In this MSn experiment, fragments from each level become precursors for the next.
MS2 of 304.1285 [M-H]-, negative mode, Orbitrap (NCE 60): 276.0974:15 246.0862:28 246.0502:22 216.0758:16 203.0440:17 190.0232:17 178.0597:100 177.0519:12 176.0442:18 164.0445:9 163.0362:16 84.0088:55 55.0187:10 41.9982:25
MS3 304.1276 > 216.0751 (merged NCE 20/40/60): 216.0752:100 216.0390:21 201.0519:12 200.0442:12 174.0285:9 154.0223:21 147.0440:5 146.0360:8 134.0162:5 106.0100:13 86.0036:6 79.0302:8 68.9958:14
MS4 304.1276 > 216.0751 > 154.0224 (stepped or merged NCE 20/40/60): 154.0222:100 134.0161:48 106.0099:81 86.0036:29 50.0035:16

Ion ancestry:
C13H17F3N3O2- -(C4H8O2)-> C9H9F3N3-
FORMULA	C13H18F3N3O2
SMILES	COCC1(C(=O)Nc2c(C)c(C(F)(F)F)nn2C)CCC1
